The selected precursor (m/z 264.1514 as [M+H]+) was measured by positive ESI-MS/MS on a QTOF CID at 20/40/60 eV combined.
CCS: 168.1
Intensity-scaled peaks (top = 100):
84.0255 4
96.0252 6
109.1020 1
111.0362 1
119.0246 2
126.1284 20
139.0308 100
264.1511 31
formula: C14H18FN3O
smiles: O=C(Nc1cncc(F)c1)N1CCC2(CCCC2)C1
name: N-(5-fluoropyridin-3-yl)-2-azaspiro[4.4]nonane-2-carboxamide
